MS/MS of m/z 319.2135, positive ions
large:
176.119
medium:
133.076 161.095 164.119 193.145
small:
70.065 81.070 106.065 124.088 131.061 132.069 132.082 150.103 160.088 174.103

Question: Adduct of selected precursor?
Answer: [M+H]+
Question: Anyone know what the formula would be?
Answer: C17H26N4O2
Question: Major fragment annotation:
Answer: 193.145 C10H17N4+; 176.119 C10H14N3+; 164.119 C9H14N3+; 161.095 C11H13O+; 133.076 C8H9N2+
Question: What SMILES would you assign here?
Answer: CN(C)c1ccc(C2CCCN2C(=O)C2CCC(O)CC2)nn1
Question: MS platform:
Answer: Bruker timsTOF Pro 2
Question: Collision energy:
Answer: 40 eV
Question: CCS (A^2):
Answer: 181.6
